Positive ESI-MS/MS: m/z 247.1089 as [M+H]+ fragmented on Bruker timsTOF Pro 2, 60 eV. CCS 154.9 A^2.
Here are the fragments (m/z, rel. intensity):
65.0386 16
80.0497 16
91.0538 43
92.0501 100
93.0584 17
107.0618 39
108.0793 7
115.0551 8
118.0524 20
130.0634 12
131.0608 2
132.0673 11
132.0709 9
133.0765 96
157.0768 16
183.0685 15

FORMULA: C13H14N2O3
SMILES: C1(C(=O)O)CC1C(=O)N1CCNc2ccccc21
